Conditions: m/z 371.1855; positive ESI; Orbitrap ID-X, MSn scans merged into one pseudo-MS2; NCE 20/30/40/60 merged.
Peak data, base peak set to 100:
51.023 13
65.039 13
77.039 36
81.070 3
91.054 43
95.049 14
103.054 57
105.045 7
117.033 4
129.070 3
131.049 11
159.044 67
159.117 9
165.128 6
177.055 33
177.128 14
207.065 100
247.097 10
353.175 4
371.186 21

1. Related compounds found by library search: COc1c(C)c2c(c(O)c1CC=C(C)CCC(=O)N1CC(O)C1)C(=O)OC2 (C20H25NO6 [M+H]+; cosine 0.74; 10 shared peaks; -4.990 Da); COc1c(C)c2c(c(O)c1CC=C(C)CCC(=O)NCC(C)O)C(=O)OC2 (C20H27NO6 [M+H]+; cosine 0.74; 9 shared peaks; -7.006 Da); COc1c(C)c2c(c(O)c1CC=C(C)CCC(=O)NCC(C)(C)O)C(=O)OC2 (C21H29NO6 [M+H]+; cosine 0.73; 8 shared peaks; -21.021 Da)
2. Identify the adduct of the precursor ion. [M+H-H2O]+
3. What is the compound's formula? C22H28O6
4. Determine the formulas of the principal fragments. 207.065 C11H11O4+, 177.128 C12H17O+, 177.055 C10H9O3+, 159.044 C10H7O2+, 103.054 C8H7+, 95.049 C6H7O+, 91.054 C7H7+, 77.039 C6H5+
5. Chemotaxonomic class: Terpene lactones
6. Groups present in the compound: carboxylic acid, lactone, phenol, methoxy, benzene ring
7. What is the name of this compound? Mycophenolic acid IV
8. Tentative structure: COc1c(C)c2c(c(O)c1CC=C(C)CCC=C(C)CCC(=O)O)C(=O)OC2
